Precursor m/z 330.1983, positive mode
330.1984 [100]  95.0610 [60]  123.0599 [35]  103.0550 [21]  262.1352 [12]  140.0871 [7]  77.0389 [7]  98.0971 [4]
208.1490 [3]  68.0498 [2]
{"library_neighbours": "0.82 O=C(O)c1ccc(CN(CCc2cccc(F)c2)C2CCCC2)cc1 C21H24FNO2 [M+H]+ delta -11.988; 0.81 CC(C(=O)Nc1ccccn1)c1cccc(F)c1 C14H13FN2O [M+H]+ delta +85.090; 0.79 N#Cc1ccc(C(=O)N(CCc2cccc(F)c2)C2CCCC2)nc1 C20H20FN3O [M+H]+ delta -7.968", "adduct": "[M+H]+", "formula": "C19H24FN3O", "fragments": "262.1352 C14H17FN3O+, 140.0871 C8H11FN+, 123.0599 C8H8F+", "smiles": "Cn1cc(CC(=O)N(CCc2cccc(F)c2)C2CCCC2)cn1", "instrument": "Bruker timsTOF Pro 2", "collision_energy": "stepped 20/40/60 eV", "ccs": "179.4"}
